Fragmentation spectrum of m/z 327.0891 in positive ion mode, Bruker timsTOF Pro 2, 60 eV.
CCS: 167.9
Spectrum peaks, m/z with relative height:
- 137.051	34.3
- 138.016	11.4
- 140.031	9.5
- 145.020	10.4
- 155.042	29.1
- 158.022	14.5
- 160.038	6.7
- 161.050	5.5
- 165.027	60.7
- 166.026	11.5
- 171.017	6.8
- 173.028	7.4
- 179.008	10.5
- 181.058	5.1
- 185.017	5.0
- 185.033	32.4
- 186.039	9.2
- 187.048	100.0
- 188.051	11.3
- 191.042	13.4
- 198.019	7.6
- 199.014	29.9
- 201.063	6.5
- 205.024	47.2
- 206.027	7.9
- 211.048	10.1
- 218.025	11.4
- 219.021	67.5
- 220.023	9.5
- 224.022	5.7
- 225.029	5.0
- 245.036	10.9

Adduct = [M+H]+
Neutral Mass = 326.0813
Precursor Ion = C14H14F3N4S+
Fragments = 219.021 C8H6F3N2S+; 187.048 C8H6F3N2+; 165.027 C8H3F2N2+
Formula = C14H13F3N4S
Rdbe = 9
Groups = nitrile, thioether, pyridine, imidazole, trifluoromethyl
Smiles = S(CCn1ccnc1C)c1nc(C)cc(C(F)(F)F)c1C#N
